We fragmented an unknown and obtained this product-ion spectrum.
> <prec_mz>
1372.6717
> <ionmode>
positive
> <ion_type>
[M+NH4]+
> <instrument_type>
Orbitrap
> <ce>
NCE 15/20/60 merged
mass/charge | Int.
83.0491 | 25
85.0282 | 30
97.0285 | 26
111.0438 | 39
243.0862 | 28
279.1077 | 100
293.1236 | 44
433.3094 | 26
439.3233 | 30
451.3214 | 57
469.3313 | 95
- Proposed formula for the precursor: C63H106NO31+
- Peak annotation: 293.1236 C12H21O8+, 279.1077 C11H19O8+, 243.0862 C11H15O6+, 111.0438 C6H7O2+, 97.0285 C5H5O2+, 85.0282 C4H5O2+, 83.0491 C5H7O+
- m/z 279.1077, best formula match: C11H19O8+
- Neutral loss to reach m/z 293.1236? C51H85NO23
- Formula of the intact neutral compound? C63H102O31
- Predicted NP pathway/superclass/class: Terpenoids; Triterpenoids; Oleanane triterpenoids
- Best-matching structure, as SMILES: CC1OC(OC2C(O)COC(OC3C(C)OC(OC4C(OC(=O)C56CCC(C)(C)CC5C5=CCC7C8(C)CC(O)C(OC9OC(CO)C(O)C(O)C9O)C(C)(CO)C8C(O)CC7(C)C5(C)CC6)OCC(O)C4O)C(O)C3OC3OCC(O)(CO)C3O)C2O)C(O)C(O)C1O
- Can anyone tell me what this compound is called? Mi-saponin B
- Documented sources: Madhuca longifolia
